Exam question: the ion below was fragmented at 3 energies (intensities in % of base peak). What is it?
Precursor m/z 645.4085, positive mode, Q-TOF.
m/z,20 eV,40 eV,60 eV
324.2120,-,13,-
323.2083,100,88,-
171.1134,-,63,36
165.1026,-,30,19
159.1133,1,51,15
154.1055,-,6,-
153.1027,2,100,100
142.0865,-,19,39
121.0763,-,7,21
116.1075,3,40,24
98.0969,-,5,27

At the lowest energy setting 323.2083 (C16H27N4O3+) is the base peak; at the highest, 153.1027 (C8H13N2O+) is.
Adduct: [2M+H]+
Fragments: 323.2083 C16H27N4O3+, 171.1134 C8H15N2O2+, 165.1026 C9H13N2O+, 159.1133 C7H15N2O2+, 153.1027 C8H13N2O+, 142.0865 C7H12NO2+, 121.0763 C7H9N2+, 116.1075 C6H14NO+
Formula: C16H26N4O3
Smiles: C1(O)CCCN(C(=O)NCC2CCCOC2c2cn[nH]c2)C1C
